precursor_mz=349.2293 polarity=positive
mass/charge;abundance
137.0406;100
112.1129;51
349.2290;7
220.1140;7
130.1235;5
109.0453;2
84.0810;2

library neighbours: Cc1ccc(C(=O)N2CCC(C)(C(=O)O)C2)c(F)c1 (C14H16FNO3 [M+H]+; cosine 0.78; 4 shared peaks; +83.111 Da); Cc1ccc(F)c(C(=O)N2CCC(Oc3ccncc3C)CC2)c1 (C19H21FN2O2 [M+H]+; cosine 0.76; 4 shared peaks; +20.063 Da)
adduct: [M+H]+
candidate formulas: C20H29FN2O2 (+2.1 ppm), C18H34FO3P (-2.7 ppm), C15H27F3N6 (-8.3 ppm), C18H28F4N2 (+9.1 ppm), C18H37O2PS (-9.1 ppm); 23 CHNOPSFCl formulas within 10 ppm
formula: C20H29FN2O2
diagnostic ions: 109.0453 = fluorobenzyl
smiles: Cc1ccc(C(=O)N2CCC(OCCN3CCCCC3)CC2)c(F)c1
name: 1-(2-fluoro-4-methylbenzoyl)-4-[2-(piperidin-1-yl)ethoxy]piperidine
instrument: Bruker timsTOF Pro 2
collision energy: 40 eV
ccs: 179.4
